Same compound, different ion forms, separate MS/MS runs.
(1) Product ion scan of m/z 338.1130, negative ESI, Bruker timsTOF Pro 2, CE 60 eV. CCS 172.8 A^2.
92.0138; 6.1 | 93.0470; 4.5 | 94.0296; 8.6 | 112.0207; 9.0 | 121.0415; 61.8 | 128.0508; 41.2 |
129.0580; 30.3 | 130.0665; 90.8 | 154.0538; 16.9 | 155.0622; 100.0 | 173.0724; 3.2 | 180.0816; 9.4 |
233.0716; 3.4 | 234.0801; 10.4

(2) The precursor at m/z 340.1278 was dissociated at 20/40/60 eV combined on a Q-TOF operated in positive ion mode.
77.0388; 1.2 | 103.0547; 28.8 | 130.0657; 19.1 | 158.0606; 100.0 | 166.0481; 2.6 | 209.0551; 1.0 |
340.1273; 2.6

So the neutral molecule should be 339.1203 from 338.1130 as [M-H]-; 339.1205 from 340.1278 as [M+H]+.
FORMULA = C16H16F3N3O2
FRAGMENTS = from the [M-H]- precursor, 234.0801 C15H10N2O-, 154.0538 C10H6N2-, 130.0665 C9H8N-, 129.0580 C9H7N-, 128.0508 C9H6N-
SMILES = Cc1ccc2cc(C(=O)N3CC(C(N)=O)C(C(F)(F)F)C3)[nH]c2c1
